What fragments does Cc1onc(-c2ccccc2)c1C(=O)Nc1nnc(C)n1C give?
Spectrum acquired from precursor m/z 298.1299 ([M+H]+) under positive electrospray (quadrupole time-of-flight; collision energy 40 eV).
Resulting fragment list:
strong (>30%): 144.0452
medium (5-30%): 113.0829 116.0502 77.0389
weak (<5%): 139.0624
Ion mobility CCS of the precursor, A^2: 165.3
